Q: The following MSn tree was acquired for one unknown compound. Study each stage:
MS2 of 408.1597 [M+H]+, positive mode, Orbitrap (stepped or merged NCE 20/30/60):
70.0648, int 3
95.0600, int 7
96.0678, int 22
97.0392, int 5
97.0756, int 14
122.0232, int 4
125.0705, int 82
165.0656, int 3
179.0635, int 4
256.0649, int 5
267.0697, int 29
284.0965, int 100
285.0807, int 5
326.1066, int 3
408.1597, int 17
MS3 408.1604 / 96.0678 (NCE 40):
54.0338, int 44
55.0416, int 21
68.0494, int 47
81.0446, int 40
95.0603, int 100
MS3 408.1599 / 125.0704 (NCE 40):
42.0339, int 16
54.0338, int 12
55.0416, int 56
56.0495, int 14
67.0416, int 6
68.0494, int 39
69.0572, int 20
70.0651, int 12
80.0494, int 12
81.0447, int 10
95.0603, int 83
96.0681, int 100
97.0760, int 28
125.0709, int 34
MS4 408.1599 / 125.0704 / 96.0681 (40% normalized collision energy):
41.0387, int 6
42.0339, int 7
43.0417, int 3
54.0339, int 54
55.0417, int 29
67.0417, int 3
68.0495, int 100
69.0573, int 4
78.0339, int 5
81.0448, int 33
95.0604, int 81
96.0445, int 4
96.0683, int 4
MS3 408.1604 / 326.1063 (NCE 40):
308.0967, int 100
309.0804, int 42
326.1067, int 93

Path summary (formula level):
C20H22N7OS+, minus C15H14N5OS gives C5H8N2+
C20H22N7OS+, minus C14H13N5S gives C6H9N2O+, minus CHO gives C5H8N2+
C20H22N7OS+, minus C4H6N2 gives C16H16N5OS+
Anyone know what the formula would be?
C20H21N7OS
In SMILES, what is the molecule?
Cn1cc(C(CO)Nc2nc(-c3cnccn3)nc3sc4c(c23)CCCC4)cn1
